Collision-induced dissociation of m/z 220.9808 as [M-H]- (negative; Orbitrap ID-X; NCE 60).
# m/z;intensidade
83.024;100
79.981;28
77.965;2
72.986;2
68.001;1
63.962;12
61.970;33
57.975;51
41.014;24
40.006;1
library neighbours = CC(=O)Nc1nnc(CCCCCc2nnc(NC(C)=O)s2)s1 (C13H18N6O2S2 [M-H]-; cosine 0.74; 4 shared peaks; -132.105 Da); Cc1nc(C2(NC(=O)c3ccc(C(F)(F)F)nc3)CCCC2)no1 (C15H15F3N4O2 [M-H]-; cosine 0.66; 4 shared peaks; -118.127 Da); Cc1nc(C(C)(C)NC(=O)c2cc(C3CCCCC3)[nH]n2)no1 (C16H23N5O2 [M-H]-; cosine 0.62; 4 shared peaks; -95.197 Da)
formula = C4H6N4O3S2
fragments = 79.981 H2NO2S-, 63.962 O2S-, 61.970 NOS-
class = Azoles / Thiadiazoles
smiles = CC(=O)Nc1nnc(S(N)(=O)=O)s1
name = acetazolamide
